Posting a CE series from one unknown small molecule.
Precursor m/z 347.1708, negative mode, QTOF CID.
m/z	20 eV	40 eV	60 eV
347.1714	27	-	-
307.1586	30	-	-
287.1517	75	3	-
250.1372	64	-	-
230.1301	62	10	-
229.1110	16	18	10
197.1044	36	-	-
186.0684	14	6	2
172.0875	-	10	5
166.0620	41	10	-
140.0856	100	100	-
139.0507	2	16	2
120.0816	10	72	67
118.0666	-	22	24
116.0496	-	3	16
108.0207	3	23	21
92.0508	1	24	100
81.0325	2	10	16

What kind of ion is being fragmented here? [M-H]-. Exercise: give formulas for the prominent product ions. 307.1586 C15H20FN4O2-, 287.1517 C15H19N4O2-, 230.1301 C13H16N3O-, 197.1044 C8H13N4O2-, 166.0620 C7H8N3O2-, 139.0507 C6H7N2O2-, 120.0816 C8H10N-, 118.0666 C8H8N-. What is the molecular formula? C15H23F3N4O2. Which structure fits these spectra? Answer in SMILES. COCCn1cc(NC(=O)N(C)C2CCCCC2C(F)(F)F)cn1.
